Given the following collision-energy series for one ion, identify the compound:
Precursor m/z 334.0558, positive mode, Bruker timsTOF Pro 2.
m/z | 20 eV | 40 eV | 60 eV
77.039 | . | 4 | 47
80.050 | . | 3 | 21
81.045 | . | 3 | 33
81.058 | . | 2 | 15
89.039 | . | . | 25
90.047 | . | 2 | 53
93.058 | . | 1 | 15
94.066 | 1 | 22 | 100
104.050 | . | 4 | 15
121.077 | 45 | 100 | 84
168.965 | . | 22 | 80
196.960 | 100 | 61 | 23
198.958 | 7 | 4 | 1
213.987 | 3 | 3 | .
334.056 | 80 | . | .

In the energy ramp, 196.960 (C8H6BrO+) starts as the base peak and 94.066 (C6H8N+) ends as it.
{"adduct": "[M+H]+", "fragments": "196.960 C8H6BrO+; 168.965 C7H6Br+; 121.077 C7H9N2+; 104.050 C7H6N+; 94.066 C6H8N+; 93.058 C6H7N+; 90.047 C7H6+; 89.039 C7H5+", "formula": "C15H16BrN3O", "smiles": "Cc1ccc(C(=O)NC2CCc3[nH]ncc3C2)cc1Br"}
